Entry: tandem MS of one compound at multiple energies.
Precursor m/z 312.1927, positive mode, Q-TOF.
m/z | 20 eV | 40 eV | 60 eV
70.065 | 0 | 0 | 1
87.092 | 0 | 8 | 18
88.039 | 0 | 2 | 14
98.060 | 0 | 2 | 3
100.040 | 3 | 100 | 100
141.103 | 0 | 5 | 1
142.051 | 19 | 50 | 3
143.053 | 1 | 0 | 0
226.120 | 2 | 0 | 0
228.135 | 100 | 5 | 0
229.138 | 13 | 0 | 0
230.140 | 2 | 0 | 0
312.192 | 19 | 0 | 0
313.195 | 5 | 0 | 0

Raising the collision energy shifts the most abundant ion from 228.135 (C10H18N3O3+) to 100.040 (C4H6NO2+).
1. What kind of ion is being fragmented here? [M+H]+
2. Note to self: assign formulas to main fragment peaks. 228.135 C10H18N3O3+; 142.051 C6H8NO3+; 100.040 C4H6NO2+; 88.039 C3H6NO2+; 87.092 C4H11N2+
3. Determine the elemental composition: C15H25N3O4
4. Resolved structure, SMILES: CC(C)(C)C(=O)N1CCN(C(=O)CCN2CCOC2=O)CC1
